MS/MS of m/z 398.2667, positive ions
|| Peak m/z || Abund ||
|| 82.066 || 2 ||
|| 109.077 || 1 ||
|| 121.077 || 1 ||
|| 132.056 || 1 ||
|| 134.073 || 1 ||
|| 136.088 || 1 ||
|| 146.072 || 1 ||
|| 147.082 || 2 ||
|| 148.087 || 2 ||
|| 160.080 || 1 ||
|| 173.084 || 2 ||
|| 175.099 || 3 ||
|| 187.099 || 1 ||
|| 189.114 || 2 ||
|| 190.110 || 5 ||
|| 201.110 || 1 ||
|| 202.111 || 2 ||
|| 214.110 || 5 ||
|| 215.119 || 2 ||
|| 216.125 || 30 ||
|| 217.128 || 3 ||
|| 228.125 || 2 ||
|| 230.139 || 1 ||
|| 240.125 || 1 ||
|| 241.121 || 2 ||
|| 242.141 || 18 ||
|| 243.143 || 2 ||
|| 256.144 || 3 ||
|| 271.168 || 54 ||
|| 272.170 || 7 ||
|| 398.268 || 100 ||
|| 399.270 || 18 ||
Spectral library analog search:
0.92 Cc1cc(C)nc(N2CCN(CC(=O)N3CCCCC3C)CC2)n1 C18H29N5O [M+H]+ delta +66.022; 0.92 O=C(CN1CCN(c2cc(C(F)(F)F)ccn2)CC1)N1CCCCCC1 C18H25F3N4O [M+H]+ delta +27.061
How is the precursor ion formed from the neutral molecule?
[M+H]+
Exact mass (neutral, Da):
397.2590
Which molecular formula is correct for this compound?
C21H31N7O
Molecular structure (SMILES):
Cc1cc(C)n(-c2cncc(N3CCN(CC(=O)NC4CCCCC4)CC3)n2)n1
What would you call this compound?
N-cyclohexyl-2-{4-[6-(3,5-dimethyl-1H-pyrazol-1-yl)pyrazin-2-yl]piperazin-1-yl}acetamide
Instrument:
Bruker timsTOF Pro 2
Which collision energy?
20/40/60 eV combined
Collision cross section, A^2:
197.5
